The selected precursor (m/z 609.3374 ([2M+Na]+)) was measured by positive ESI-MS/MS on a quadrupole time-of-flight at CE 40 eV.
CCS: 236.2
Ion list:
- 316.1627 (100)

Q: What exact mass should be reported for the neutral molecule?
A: 293.1739
Q: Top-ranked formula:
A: C15H23N3O3
Q: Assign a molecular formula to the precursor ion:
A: C30H46N6NaO6+
Q: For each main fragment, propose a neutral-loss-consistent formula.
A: 316.1627 C15H23N3NaO3+
Q: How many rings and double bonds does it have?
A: 6
